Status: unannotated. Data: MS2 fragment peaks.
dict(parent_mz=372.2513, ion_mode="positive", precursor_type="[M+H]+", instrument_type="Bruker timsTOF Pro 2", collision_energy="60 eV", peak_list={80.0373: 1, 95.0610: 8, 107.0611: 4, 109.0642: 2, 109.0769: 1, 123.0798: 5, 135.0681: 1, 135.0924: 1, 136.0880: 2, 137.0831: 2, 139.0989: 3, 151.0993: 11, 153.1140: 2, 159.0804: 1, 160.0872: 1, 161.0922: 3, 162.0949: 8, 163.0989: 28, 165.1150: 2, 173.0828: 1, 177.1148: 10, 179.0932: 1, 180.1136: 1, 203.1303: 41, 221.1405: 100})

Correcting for [M+H]+, the parent compound comes out at 372.2513 - 1.0073 = 371.2440 Da.
There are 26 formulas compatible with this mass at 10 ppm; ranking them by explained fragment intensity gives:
C16H30FN7O2 -1.3 ppm, 96%
C19H29N7O +1.8 ppm, 96%
C17H34N5O2P -2.7 ppm, 95%
C23H33NO3 -5.4 ppm, 89%
Result: C19H29N7O (+1.8 ppm, RDBE 9). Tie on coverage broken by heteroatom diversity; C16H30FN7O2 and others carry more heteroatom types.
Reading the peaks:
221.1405 C11H17N4O+, loss of C8H13N3
203.1303 C11H15N4+, loss of C8H15N3O
177.1148 C9H13N4+, loss of C10H17N3O
163.0989 C8H11N4+, loss of C11H19N3O
151.0993 C7H11N4+, loss of C12H19N3O
Q: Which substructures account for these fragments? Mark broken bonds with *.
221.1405 *CC1CC(O)CN1c1cc(N(C)C)ncn1
203.1303 *CC1CC(*)CN1c1cc(N(C)C)ncn1
151.0993 *CN(*)c1cc(N(C)C)ncn1
All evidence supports C19H29N7O with the connectivity N(C)(C)c1cc(N2CC(O)CC2CNCc2cc(C3CCC3)[nH]n2)ncn1.
